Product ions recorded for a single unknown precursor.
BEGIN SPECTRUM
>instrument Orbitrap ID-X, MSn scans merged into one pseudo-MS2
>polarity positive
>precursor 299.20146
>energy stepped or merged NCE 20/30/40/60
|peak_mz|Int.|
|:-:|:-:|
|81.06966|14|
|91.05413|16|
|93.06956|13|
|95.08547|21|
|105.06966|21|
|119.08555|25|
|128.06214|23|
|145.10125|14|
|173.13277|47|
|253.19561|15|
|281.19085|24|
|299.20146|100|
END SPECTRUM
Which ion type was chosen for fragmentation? [M+H-H2O]+. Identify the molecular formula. C20H28O3. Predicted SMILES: C12=CC(O)C(C)C(C)(CCC(C)=CCCC3(C)OC3C1=O)C2=C. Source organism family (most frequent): Didymellaceae.
